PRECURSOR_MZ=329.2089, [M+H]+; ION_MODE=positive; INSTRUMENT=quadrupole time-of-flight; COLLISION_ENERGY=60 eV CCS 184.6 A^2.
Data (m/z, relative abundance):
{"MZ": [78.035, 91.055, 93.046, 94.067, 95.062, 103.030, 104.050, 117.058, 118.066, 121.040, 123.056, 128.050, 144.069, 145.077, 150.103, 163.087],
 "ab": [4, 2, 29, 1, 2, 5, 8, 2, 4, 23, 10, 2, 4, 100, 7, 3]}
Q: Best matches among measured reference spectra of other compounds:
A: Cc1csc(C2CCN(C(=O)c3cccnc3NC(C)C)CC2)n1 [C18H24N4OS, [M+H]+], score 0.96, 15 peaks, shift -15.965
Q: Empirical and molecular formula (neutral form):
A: C17H24N6O
Q: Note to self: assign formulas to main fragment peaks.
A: 145.077 C9H9N2+, 121.040 C6H5N2O+, 93.046 C5H5N2+
Q: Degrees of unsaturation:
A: 9
Q: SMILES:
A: CCc1nc2n(n1)CCCC2NC(=O)c1cccnc1NC(C)C
Q: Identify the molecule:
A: N-{2-ethyl-5H,6H,7H,8H-[1,2,4]triazolo[1,5-a]pyridin-8-yl}-2-[(propan-2-yl)amino]pyridine-3-carboxamide
